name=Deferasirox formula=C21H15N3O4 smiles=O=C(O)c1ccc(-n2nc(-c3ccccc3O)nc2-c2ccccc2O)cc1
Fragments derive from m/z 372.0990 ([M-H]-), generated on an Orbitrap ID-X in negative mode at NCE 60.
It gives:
93.034, 5; 118.029, 100; 132.032, 4; 133.040, 27; 194.060, 3
209.071, 3; 252.077, 47
